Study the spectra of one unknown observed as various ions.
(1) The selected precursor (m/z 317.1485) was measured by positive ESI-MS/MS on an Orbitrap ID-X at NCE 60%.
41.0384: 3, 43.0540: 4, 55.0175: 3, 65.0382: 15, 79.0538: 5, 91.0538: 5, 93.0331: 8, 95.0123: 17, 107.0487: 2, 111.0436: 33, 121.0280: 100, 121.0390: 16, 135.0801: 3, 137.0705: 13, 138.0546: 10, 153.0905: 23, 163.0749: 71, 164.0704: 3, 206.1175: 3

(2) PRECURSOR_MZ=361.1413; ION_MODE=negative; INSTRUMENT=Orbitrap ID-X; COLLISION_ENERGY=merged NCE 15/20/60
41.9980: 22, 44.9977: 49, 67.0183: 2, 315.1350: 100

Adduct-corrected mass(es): 316.1412 from 317.1485 as [M+H]+, 316.1431 from 361.1413 as [M+HCOO]-.
Q: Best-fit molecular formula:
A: C17H20N2O4
Q: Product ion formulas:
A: from the [M+H]+ precursor, 163.0749 C10H11O2+, 137.0705 C7H9N2O+, 121.0280 C7H5O2+, 95.0123 C5H3O2+, 65.0382 C5H5+
Q: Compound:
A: N-{2-[(3-propoxybenzoyl)amino]ethyl}-2-furamide
Q: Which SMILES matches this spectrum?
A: CCCOc1cccc(C(=O)NCCNC(=O)c2ccco2)c1
